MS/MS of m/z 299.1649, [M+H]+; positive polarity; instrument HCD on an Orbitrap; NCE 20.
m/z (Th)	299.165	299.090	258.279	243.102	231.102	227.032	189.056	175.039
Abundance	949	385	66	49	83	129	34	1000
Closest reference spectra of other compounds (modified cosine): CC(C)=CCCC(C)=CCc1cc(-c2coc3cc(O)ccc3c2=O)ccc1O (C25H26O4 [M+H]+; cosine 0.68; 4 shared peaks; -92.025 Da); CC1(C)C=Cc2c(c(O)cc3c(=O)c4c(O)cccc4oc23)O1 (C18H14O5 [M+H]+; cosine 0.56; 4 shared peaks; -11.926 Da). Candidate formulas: C12H28ClN2O2P (-0.2 ppm), C19H22O3 (+2.4 ppm), C9H23FN6O2S (-3.7 ppm), C7H17F3N10 (-4.5 ppm); 13 CHNOPSFCl formulas within 5 ppm. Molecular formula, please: C19H22O3. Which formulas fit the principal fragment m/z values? 243.102 C15H15O3+, 231.102 C14H15O3+, 175.039 C10H7O3+. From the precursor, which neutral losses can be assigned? C4H8 (butene) to 243.102, C5H8 (isoprene (C5H8)) to 231.102. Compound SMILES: c1(O)cc2oc(=O)ccc2cc1CC=C(C)CCC=C(C)C. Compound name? Ostruthin. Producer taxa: Peucedanum ostruthium, Philotheca tomentella and 3 more.
